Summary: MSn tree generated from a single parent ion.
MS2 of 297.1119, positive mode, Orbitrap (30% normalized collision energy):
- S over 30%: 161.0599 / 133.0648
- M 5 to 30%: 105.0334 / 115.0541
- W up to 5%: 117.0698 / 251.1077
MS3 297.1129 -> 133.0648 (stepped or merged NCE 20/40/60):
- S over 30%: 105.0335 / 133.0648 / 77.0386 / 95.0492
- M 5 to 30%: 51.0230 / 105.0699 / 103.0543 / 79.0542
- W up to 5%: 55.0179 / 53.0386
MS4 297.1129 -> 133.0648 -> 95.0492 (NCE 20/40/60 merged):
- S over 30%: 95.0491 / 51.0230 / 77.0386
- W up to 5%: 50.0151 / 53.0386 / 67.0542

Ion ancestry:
C18H17O4+ -(C9H8O3)-> C9H9O+ -(C3H2)-> C6H7O+
Q: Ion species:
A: [M+H]+
Q: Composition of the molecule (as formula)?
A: C18H16O4
Q: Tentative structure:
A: O=C(CCC(=O)c1ccc2c(c1)OCCO2)c1ccccc1
Q: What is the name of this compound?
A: Dalosirvat
